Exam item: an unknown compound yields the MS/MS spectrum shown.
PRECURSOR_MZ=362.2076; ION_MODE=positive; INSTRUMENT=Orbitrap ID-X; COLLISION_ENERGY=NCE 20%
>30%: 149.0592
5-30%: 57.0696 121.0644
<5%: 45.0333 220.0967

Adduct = [M+H]+
Formula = C19H27N3O4
Smiles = c1cccc(C(=O)N(C)Cc2nc(C(C)OCC(C)C)no2)c1OCC
